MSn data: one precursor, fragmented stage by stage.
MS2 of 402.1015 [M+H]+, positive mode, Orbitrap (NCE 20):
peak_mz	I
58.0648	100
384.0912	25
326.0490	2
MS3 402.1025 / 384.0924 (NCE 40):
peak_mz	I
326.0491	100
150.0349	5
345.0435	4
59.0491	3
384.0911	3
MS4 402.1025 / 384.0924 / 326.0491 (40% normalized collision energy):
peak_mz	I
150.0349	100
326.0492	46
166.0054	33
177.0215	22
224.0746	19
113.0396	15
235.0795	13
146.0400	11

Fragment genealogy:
C20H18ClFN3O3+, minus H2O gives C20H16ClFN3O2+, minus C3H6O gives C17H10ClFN3O+
1. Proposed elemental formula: C20H17ClFN3O3
2. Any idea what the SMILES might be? CC(CO)NC(=O)c1cc(-c2ccc(Cl)cc2)nn(-c2cccc(F)c2)c1=O
